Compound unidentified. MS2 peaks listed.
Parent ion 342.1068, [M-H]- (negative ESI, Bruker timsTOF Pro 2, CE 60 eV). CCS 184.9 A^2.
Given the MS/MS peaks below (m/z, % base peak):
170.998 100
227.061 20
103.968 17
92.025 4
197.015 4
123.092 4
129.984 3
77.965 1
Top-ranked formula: C13H21N5O2S2
Propose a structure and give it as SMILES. CC(C)Cc1nnc(NS(=O)(=O)c2cnn(C(C)(C)C)c2)s1
